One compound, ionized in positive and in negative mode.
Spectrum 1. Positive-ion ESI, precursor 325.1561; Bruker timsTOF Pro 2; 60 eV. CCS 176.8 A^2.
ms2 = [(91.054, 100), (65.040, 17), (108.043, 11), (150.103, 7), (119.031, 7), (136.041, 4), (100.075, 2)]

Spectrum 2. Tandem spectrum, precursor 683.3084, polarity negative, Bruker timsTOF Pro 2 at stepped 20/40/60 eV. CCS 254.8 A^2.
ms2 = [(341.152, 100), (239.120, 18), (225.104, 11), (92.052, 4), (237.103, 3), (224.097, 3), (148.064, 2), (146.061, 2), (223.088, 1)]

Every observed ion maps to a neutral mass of 342.1594 from 325.1561 as [M+H-H2O]+; 342.1578 from 683.3084 as [2M-H]-.
formula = C19H22N2O4
fragments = from the [M+H-H2O]+ precursor, 108.043 C6H6NO+, 91.054 C7H7+
smiles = Cc1ncc(C(=O)O)cc1C(=O)N(Cc1ccccc1)CC(C)(C)O
